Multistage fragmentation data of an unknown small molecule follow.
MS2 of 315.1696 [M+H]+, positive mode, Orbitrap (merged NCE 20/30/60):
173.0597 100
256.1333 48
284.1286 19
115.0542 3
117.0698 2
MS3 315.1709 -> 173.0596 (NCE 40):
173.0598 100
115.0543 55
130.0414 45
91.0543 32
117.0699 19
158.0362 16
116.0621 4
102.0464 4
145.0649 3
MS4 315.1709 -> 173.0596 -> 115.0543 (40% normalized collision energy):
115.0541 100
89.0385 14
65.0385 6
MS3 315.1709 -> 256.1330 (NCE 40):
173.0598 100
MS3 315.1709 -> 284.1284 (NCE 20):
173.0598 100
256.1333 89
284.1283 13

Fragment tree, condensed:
C18H23N2O3+ -(C7H14N2O)-> C11H9O2+ -(C2H2O2)-> C9H7+
C18H23N2O3+ -(C2H5NO)-> C16H18NO2+
C18H23N2O3+ -(CH5N)-> C17H18NO3+
Q: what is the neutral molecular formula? C18H22N2O3
Identify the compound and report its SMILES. CCc1ccc2occ(C(=O)N3CCCCC3C(=O)NC)c2c1
